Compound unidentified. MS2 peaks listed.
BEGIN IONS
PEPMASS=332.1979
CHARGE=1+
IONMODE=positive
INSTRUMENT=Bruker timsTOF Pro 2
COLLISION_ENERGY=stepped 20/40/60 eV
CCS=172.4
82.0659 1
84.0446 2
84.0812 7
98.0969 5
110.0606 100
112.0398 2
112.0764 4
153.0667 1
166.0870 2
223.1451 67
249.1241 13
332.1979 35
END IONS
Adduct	[M+H]+
Formula	C18H25N3O3
Smiles	CCN1CC(C(=O)N2CCC(Oc3ccncc3C)CC2)CC1=O
